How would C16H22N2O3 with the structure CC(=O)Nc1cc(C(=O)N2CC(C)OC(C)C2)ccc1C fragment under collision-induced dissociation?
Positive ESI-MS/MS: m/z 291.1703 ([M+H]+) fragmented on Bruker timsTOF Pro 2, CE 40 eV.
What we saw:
strong (>30%): 176.071 148.076
medium (5-30%): 107.050 106.066 79.055 77.039 120.082
weak (<5%): 134.060 103.054
